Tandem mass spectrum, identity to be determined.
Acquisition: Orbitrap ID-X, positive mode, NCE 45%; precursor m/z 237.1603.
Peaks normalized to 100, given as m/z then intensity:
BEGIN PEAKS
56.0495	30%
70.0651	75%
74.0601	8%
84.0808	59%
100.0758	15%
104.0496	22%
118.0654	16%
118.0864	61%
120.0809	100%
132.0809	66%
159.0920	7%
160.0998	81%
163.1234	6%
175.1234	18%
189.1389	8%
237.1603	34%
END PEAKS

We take [M+H]+, so the intact neutral weighs 237.1603 - 1.0073 = 236.1530 Da.
Exam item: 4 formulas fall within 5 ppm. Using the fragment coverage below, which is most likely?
C6H20N8S -0.6 ppm, 29%
C13H20N2O2 +2.3 ppm, 99%
C10H21FN2O3 -2.5 ppm, 43%
Top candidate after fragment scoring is C13H20N2O2 at +2.3 ppm with RDBE 5.
Peak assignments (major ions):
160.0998 C10H12N2+, loss of C3H9O2
132.0809 C9H10N+, loss of C4H11NO2
120.0809 C8H10N+, loss of C5H11NO2
118.0864 C5H12NO2+, loss of C8H9N
84.0808 C5H10N+, loss of C8H11NO2
70.0651 C4H8N+, loss of C9H13NO2
56.0495 C3H6N+, loss of C10H15NO2
Cleaved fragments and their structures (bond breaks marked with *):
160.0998 *N1CCN(c2ccccc2)CC1
Class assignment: Organoheterocyclic compounds > Diazinanes > Piperazines
Output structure OCC(O)CN1CCN(c2ccccc2)CC1, formula C13H20N2O2.
